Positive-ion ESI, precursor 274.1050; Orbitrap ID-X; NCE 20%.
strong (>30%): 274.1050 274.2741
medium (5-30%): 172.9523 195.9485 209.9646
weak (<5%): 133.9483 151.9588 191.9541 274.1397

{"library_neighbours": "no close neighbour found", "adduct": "[M+Na]+", "formula": "C13H17NO4"}
